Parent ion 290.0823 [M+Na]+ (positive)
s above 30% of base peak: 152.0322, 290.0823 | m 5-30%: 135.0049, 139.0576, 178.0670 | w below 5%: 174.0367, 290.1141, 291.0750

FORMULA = C13H17NO3S
FRAGMENTS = 178.0670 C8H13NNaS+; 152.0322 C5H7NNaO3+; 139.0576 C8H11S+; 135.0049 C5H4NaO3+
RDBE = 6
SMILES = O=C(O)C1CC1C(=O)NC(C)c1cc(C)sc1C
INSTRUMENT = Bruker timsTOF Pro 2
COLLISION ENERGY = 20 eV
CCS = 223.8
